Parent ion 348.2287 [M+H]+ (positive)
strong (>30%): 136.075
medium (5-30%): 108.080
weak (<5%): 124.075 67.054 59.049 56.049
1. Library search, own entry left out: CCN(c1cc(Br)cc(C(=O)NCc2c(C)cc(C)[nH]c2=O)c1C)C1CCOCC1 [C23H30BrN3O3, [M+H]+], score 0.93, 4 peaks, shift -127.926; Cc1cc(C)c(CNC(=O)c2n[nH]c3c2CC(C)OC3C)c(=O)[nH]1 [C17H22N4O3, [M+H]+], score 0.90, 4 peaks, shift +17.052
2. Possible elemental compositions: C12H29N9OS (-0.4 ppm), C19H29N3O3 (+1.5 ppm), C17H31F2N3S (+2.2 ppm), C18H34ClNO3 (-3.7 ppm), C13H30N7O2P (+4.5 ppm); 9 CHNOPSFCl formulas within 5 ppm
3. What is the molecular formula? C19H29N3O3
4. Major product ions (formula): 136.075 C8H10NO+; 108.080 C7H10N+
5. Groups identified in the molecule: urea, pyridine
6. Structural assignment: c1(C)ccc(CNC(=O)NC2CCC3(CCOCC3)CC2)c(=O)n1C
7. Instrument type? Orbitrap ID-X
8. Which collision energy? NCE 60
